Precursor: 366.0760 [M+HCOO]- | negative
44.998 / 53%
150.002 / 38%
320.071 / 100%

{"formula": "C14H15N3O4S", "smiles": "NC(=O)C1(O)CCN(C(=O)c2cc(-c3cccs3)on2)CC1", "instrument": "Orbitrap ID-X", "collision_energy": "20% (normalized)"}
